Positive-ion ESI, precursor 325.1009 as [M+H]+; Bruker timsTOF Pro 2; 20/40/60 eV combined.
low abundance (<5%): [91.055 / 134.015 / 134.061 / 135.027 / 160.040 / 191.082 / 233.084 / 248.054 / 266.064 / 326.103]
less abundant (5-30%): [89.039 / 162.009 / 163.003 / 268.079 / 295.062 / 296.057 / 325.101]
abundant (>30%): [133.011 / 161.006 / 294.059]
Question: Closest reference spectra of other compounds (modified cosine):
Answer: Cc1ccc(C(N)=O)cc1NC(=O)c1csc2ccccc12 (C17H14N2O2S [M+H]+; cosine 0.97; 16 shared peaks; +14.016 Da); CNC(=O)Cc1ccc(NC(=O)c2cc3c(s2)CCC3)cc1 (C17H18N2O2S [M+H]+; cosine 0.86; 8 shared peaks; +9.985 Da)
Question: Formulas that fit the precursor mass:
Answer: C18H16N2O2S (+1.2 ppm), C20H17ClO2 (+5.9 ppm), C19H17O3P (+6.5 ppm), C14H16N2O7 (-6.6 ppm); 71 CHNOPSFCl formulas within 10 ppm
Question: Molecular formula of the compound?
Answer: C18H16N2O2S
Question: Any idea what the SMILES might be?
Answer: CNC(=O)c1ccc(C)c(NC(=O)c2csc3ccccc23)c1
